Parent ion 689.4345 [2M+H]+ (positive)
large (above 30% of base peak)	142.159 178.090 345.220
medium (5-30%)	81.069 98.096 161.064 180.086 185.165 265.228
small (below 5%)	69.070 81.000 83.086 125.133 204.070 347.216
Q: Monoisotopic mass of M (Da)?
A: 344.2134
Q: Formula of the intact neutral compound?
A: C17H32N2O3S
Q: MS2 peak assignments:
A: 345.220 C17H33N2O3S+, 265.228 C16H29N2O+, 178.090 C7H16NO2S+, 142.159 C9H20N+, 81.069 C6H9+
Q: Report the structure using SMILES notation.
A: CCC1CCCC(CNC(=O)NC2CCCC(S(C)(=O)=O)C2)C1
Q: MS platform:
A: Bruker timsTOF Pro 2
Q: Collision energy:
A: 60 eV
Q: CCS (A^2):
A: 271.2
